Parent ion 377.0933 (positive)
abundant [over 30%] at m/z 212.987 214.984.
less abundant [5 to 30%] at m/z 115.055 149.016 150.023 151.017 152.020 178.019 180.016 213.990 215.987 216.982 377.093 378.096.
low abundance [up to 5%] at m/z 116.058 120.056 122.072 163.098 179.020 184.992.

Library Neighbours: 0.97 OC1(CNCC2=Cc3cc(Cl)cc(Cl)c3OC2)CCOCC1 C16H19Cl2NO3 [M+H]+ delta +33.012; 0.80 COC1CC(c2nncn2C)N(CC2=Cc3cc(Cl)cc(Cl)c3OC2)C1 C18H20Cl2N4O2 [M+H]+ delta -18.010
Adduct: [M+H]+
Formula: C18H18Cl2N4O
Fragments: 212.987 C10H7Cl2O+, 163.098 C8H11N4+, 150.023 C9H7Cl+, 149.016 C9H6Cl+
Smiles: Clc1cc(Cl)c2c(c1)C=C(CN1CCN(c3cccnn3)CC1)CO2
Instrument: Bruker timsTOF Pro 2
Collision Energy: stepped 20/40/60 eV
Ccs: 197.3
